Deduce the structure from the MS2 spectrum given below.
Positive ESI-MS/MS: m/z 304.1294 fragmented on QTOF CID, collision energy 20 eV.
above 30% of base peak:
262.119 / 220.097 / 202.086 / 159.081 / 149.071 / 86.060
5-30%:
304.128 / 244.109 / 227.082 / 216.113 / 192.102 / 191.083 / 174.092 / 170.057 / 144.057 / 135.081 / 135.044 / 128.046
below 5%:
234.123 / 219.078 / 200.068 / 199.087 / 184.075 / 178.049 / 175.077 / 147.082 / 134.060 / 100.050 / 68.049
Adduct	[M+H]+
Formula	C15H17N3O4
Groups	amide; alcohol; methoxy; benzene ring; pyrrolidine
Smiles	COc1cccc(C2CC(O)CN2C(=O)c2noc(C)n2)c1
Name	5-(3-methoxyphenyl)-1-(5-methyl-1,2,4-oxadiazole-3-carbonyl)pyrrolidin-3-ol
